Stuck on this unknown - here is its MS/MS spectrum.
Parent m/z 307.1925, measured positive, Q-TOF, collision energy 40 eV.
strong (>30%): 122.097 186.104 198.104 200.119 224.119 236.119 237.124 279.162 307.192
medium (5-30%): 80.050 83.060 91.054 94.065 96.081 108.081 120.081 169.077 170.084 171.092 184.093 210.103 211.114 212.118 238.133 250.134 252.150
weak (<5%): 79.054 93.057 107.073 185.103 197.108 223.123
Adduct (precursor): [M+H]+. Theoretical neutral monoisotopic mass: 306.1844. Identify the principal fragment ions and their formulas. 200.119 C12H14N3+; 198.104 C12H12N3+; 186.104 C11H12N3+. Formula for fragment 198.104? C12H12N3+. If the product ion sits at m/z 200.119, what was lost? C7H9N. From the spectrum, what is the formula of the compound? C19H22N4. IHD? 11. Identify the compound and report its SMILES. c1ccc(Cc2nccc(N3CC4CC3CN4C3CC3)n2)cc1.
